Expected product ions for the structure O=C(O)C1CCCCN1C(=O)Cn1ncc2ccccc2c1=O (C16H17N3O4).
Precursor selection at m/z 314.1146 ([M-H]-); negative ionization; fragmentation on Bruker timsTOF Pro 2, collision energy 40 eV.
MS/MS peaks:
#mass/charge;rel_int;annotation
145.041;28;C8H5N2O-
132.045;31;C8H6NO-
131.037;10;
128.072;100;C6H10NO2-
102.035;6;
Collision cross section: 180.0
